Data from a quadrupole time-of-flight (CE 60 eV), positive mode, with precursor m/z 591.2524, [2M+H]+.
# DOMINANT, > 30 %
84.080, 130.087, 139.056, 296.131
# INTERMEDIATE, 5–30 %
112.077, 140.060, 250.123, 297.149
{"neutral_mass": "295.1220", "formula": "C15H18FNO4", "fragments": "250.123 C14H17FNO2+; 130.087 C6H12NO2+; 112.077 C6H10NO+; 84.080 C5H10N+", "smiles": "COc1ccc(CC(=O)N2CCC(C)(C(=O)O)C2)cc1F"}
